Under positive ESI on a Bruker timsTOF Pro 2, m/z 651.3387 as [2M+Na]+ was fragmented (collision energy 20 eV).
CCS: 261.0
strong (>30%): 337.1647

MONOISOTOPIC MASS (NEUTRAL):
314.1743
Neutral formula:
C17H22N4O2
Product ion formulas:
337.1647 C17H22N4NaO2+
